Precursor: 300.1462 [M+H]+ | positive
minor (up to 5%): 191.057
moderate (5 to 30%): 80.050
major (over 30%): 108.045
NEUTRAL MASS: 299.1382
FORMULA: C15H17N5O2
FRAGMENTS: 108.045 C6H6NO+, 80.050 C5H6N+
RDBE: 10
SMILES: CCn1c(C)cc2[nH]nc(NC(=O)c3cccn3C)c2c1=O
NAME: N-{5-ethyl-6-methyl-4-oxo-1H,4H,5H-pyrazolo[4,3-c]pyridin-3-yl}-1-methyl-1H-pyrrole-2-carboxamide
INSTRUMENT: Bruker timsTOF Pro 2
COLLISION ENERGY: 40 eV
CCS: 170.0
